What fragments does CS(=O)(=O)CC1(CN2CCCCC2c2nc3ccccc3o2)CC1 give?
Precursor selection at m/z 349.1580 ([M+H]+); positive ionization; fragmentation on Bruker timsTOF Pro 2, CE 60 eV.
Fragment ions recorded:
mass_to_charge = np.array([84.081,136.113,150.128,81.001,67.055,95.073,96.081,108.081,83.050,230.122,122.097,123.104])
y = np.array([1.00,0.35,0.30,0.19,0.14,0.09,0.07,0.07,0.07,0.06,0.06,0.06])
Collision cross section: 178.8
